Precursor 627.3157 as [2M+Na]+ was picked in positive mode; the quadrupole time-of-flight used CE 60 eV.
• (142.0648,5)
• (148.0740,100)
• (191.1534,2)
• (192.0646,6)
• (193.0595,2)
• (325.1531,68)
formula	C17H22N2O3
precursor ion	C34H44N4NaO6+
fragments	325.1531 C17H22N2NaO3+; 192.0646 C10H10NO3+; 148.0740 C7H11NNaO+; 142.0648 C10H8N+
rdbe	8
groups	carboxylic acid, urea, benzene ring, piperidine
smiles	C1Cc2ccccc2CN1C(=O)N1CCCC(C)(C(=O)O)C1
